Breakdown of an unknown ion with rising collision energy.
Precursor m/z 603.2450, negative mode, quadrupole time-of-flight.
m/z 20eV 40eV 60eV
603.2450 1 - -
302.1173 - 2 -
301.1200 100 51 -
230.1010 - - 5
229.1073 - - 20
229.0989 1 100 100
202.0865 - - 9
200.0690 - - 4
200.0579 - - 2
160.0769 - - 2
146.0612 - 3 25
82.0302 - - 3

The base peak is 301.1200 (C16H17N2O4-) when the collision energy is low and 229.0989 (C13H13N2O2-) when it is high.
Adduct	[2M-H]-
Fragments	301.1200 C16H17N2O4-, 229.0989 C13H13N2O2-, 146.0612 C9H8NO-
Formula	C16H18N2O4
Smiles	O=C(O)CCN(C(=O)c1ccc2c(c1)CCC(=O)N2)C1CC1
